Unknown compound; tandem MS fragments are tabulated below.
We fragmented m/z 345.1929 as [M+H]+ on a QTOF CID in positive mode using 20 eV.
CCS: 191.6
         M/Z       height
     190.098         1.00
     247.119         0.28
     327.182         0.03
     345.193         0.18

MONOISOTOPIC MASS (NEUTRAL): 344.1848. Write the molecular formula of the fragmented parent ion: C18H25N4O3+. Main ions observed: 247.119 C12H15N4O2+, 190.098 C10H12N3O+. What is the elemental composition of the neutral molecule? C18H24N4O3. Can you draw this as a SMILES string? COc1ccccc1-c1cc(NC(=O)CNC(=O)CC(C)(C)C)[nH]n1.
